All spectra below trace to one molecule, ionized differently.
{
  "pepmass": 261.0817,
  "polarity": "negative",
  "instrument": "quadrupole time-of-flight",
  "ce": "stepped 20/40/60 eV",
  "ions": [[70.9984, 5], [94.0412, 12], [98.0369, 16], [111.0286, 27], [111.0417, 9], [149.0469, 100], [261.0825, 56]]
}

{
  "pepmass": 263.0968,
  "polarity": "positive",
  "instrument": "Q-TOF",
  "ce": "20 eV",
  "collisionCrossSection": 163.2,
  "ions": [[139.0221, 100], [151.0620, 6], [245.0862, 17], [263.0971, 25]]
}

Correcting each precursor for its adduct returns 262.0890 from 261.0817 as [M-H]-; 262.0895 from 263.0968 as [M+H]+.
Molecular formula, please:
C12H14N4OS
MS2 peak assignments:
from the [M+H]+ precursor, 245.0862 C12H13N4S+, 151.0620 C6H7N4O+, 139.0221 C7H7OS+
Top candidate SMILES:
Cc1cc(C(=O)NCc2nccc(N)n2)sc1C
